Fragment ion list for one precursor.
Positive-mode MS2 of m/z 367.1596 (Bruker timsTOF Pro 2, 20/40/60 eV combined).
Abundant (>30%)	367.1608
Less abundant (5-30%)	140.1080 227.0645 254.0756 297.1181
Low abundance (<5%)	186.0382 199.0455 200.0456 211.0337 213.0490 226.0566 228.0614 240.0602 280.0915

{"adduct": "[M+H]+", "neutral_mass": "366.1514", "formula": "C20H22N4OS", "smiles": "CC(C)C(=O)N1CCN(c2ncnc3sc(-c4ccccc4)cc23)CC1"}
